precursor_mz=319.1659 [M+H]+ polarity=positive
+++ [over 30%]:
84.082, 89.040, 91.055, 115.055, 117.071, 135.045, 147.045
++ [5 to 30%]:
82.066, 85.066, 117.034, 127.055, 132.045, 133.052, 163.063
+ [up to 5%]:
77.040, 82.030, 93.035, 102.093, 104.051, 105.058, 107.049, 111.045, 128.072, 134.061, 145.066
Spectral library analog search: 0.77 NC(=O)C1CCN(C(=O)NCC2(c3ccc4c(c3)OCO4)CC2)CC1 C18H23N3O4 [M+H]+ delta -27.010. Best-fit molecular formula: C17H22N2O4. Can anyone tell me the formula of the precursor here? C17H23N2O4+. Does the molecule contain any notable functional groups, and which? alcohol; urea; benzene ring; piperidine. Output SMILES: O=C(NCC1(c2ccc3c(c2)OCO3)CC1)N1CCCC(O)C1. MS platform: Bruker timsTOF Pro 2. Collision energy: 60 eV. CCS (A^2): 170.2.
